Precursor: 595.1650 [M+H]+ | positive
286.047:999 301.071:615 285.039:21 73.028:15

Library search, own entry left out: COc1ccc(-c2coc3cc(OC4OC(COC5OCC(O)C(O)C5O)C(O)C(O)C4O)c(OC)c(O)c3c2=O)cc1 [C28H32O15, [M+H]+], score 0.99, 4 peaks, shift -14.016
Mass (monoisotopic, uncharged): 594.1585
Molecular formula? C27H30O15
Major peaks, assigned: 301.071 C16H13O6+, 286.047 C15H10O6+
NP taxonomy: Shikimates and Phenylpropanoids > Isoflavonoids > Isoflavones
Canonical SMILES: COc1c(OC2OC(COC3OCC(O)C(O)C3O)C(O)C(O)C2O)cc2occ(-c3ccc(O)cc3)c(=O)c2c1O
Putative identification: Tectorigenin 7-O-xylosylglucoside
Which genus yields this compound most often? Pueraria
Instrument: Orbitrap ID-X
Collision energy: 60% (normalized)
